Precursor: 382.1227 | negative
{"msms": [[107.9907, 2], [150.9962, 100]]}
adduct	[M-H]-
neutral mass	383.1304
candidate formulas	C20H21N3O3S (-1.0 ppm), C11H21N5O10 (+3.0 ppm), C12H20ClF6N5 (-3.0 ppm), C12H20ClF2N7O3 (+4.1 ppm), C11H21F4N3O7 (-4.1 ppm); 56 CHNOPSFCl formulas within 5 ppm
formula	C20H21N3O3S
groups	amide; benzene ring; thiophene; pyrimidine
smiles	O=C(NCCn1cnc2ccsc2c1=O)C1(c2ccccc2)CCOCC1
instrument	Orbitrap ID-X
collision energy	60% (normalized)
